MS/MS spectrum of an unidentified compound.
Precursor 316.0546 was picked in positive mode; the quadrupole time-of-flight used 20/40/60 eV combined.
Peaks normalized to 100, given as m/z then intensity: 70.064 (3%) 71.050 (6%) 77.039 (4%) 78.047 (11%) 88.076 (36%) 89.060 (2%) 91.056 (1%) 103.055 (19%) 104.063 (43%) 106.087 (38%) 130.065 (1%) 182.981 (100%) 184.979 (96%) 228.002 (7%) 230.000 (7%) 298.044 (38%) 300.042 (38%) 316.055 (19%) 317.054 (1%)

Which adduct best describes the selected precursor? [M+H]+. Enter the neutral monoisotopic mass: 315.0470. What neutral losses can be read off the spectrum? H2O (water) to 298.044; C4H8O2 (C4H8O2) to 228.002. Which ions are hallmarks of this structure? 77.039 = phenyl. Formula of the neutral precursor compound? C13H18BrNO3. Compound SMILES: Cc1cc(Br)ccc1CC(=O)NC(C)(CO)CO.
